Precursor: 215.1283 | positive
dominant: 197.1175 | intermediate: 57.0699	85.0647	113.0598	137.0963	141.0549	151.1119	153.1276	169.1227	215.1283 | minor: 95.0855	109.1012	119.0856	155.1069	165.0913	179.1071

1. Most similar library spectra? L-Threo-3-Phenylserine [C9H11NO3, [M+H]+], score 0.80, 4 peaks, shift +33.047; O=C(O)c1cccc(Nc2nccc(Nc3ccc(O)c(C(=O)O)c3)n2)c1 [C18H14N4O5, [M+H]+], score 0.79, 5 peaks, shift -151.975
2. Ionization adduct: [M+H]+
3. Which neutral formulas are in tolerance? C11H18O4 (+2.4 ppm), C12H14N4 (-3.8 ppm)
4. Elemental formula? C11H18O4
5. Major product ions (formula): 197.1175 C11H17O3+, 153.1276 C10H17O+, 85.0647 C5H9O+
6. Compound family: Pyrans / Pyranones and derivatives
7. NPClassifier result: Polyketides > Cyclic polyketides > 2-pyrone derivatives
8. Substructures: lactone, alcohol, methoxy
9. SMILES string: CCCCC(O)C1CC(OC)=CC(=O)O1
10. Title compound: Pestalotin
11. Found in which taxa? Pestalotiopsis oenotherae, Pestalotiopsis cryptomeriae
12. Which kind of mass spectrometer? Orbitrap ID-X
13. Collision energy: 15% (normalized)
